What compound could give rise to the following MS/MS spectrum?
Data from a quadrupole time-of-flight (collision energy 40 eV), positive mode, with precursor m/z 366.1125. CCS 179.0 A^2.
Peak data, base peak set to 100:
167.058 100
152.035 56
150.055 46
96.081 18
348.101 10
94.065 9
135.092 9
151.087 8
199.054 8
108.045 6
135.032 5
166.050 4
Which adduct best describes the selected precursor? [M+H]+. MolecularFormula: C16H19N3O5S. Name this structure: 2-methoxy-5-{5-methyl-5H,6H,7H,8H-imidazo[1,2-a]pyridine-2-sulfonamido}benzoic acid. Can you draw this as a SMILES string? COc1ccc(NS(=O)(=O)c2cn3c(n2)CCCC3C)cc1C(=O)O.
